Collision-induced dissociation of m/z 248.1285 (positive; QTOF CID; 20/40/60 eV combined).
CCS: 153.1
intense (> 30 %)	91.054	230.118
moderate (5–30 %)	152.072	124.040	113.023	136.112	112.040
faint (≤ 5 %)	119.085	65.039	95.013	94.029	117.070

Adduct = [M+H]+
Neutral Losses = H2O (water) to 230.118
Formula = C14H17NO3
Smiles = O=C(O)C1CC1C(=O)NCCCc1ccccc1
